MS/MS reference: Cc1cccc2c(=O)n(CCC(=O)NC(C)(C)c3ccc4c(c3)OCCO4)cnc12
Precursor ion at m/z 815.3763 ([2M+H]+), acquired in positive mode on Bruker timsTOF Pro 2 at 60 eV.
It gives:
s (> 30 %): 177.0914 [C11H13O2+] 408.1933 [C23H26N3O4+]. m (5–30 %): 215.0820 [C12H11N2O2+] 232.1081 [C12H14N3O2+]. w (≤ 5 %): 161.0711 [C9H9N2O+].
Ion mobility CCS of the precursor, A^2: 264.4
